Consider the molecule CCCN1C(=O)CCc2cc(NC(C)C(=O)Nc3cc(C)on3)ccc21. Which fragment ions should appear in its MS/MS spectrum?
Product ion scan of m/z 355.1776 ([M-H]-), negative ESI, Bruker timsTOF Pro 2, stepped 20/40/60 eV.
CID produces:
# Abundant [>30%]
283.1333 / 313.1677 / 355.1780
# Less abundant [5-30%]
97.0413 / 240.0784 / 299.1513
# Low abundance [<5%]
82.0179 / 228.1144 / 242.1298 / 312.1648
CCS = 201.6
